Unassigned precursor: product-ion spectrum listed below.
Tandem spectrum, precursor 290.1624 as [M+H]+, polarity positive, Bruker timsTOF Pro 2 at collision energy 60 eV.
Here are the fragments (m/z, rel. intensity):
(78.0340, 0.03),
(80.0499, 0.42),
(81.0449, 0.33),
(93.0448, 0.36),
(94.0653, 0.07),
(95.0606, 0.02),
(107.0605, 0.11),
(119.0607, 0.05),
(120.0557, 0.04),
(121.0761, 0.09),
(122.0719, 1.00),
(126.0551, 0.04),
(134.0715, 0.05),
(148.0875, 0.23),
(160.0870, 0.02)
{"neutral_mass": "289.1539", "precursor_ion": "C14H20N5O2+", "fragments": "122.0719 C6H8N3+, 93.0448 C5H5N2+, 80.0499 C5H6N+", "formula": "C14H19N5O2", "rdbe": "8", "groups": "amide, lactam, aniline nitrogen, pyrimidine", "smiles": "CNC(=O)C1CC(=O)N(C2CN(c3ccnc(C)n3)C2)C1"}
